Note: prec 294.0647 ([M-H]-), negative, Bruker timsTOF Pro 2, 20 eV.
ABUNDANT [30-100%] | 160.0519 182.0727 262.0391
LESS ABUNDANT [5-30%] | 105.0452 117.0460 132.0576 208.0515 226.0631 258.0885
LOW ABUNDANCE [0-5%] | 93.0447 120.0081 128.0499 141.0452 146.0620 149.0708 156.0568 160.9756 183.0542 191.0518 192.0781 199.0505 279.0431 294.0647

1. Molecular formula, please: C13H14ClN3O3
2. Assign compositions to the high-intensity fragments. 262.0391 C12H9ClN3O2-; 208.0515 C12H6N3O-; 182.0727 C11H8N3-; 160.0519 C8H6N3O-; 105.0452 C6H5N2-
3. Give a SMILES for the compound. COC1CC(c2ncc[nH]2)N(C(=O)c2ccoc2Cl)C1
